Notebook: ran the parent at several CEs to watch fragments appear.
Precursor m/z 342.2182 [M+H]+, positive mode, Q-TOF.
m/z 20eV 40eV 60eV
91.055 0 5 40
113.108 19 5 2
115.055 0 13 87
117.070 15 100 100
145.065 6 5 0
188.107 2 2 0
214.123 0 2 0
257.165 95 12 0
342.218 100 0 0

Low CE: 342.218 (C20H28N3O2+) most intense. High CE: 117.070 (C9H9+) most intense.
Give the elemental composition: C20H27N3O2
Proposed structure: CC(C(=O)NC1CC1)N1CCN(C(=O)C2(c3ccccc3)CC2)CC1
